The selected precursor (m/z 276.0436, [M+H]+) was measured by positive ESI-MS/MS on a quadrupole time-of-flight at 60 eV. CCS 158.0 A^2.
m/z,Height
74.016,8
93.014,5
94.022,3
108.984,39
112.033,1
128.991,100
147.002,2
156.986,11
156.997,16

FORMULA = C11H11ClFNO4
SMILES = CC(O)(CNC(=O)c1ccc(F)c(Cl)c1)C(=O)O
NAME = 3-[(3-chloro-4-fluorophenyl)formamido]-2-hydroxy-2-methylpropanoic acid
